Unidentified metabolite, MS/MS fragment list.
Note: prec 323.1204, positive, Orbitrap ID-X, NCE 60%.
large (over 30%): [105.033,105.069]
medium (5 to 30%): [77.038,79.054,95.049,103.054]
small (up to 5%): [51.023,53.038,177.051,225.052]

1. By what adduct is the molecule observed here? [M+H]+
2. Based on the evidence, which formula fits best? C19H18N2OS
3. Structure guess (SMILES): C(Cc1ccccc1)n1c(C)csc1=NC(=O)c1ccccc1
